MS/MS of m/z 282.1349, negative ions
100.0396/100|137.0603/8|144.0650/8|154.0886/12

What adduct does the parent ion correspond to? [M-H]-. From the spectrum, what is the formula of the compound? C14H21NO5. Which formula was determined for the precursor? C14H20NO5-. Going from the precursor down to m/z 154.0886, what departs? C6H8O3. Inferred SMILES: CC1OCCOC1C(=O)NC1C2CCC(C2)C1C(=O)O. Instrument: Bruker timsTOF Pro 2. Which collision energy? 60 eV. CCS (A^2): 168.8.
